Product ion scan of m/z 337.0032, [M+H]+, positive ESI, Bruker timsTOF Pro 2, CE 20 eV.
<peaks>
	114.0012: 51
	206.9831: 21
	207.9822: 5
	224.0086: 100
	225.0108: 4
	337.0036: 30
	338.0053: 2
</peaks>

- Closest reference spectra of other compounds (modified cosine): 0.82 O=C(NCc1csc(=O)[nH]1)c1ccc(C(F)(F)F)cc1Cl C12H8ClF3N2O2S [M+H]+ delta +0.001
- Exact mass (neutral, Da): 335.9947
- Formula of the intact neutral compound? C12H8ClF3N2O2S
- Assign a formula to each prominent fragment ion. 224.0086 C8H6ClF3NO+, 114.0012 C4H4NOS+
- Give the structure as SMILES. c1sc(=O)[nH]c1CNC(=O)c1ccc(Cl)c(C(F)(F)F)c1
